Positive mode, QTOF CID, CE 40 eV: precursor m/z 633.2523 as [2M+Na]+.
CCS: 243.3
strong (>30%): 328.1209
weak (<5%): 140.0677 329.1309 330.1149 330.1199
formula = C14H19N5OS
fragments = 328.1209 C14H19N5NaOS+
